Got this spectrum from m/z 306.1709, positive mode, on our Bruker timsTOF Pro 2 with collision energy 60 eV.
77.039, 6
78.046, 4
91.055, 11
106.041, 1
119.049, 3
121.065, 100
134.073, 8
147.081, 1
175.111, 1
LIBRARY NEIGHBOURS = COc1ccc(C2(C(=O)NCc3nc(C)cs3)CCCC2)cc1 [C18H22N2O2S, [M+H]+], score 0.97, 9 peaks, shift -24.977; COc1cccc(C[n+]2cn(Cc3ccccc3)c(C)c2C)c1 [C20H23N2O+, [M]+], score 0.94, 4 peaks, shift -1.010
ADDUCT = [M+H]+
CANDIDATE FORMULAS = C10H20F5N5 (-0.9 ppm), C17H23NO4 (+3.0 ppm), C15H25F2NOS (+3.7 ppm), C12H23F4NO3 (+7.3 ppm), C17H24ClN3 (-7.4 ppm); 18 CHNOPSFCl formulas within 10 ppm
FORMULA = C17H23NO4
DIAGNOSTIC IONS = 77.039 = phenyl
GROUPS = ester, amide, methoxy, benzene ring
SMILES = COC(=O)C(C)NC(=O)C1(c2ccc(OC)cc2)CCCC1
